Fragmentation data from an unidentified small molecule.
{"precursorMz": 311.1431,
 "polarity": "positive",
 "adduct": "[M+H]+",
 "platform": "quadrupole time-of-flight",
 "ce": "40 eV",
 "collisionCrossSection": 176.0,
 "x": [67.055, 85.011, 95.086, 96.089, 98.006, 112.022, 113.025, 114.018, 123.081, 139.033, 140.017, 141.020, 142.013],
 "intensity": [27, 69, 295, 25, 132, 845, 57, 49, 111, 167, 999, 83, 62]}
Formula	C15H22N2O3S
Smiles	COC(=O)C1CCCCCC1NC(=O)CCc1cscn1
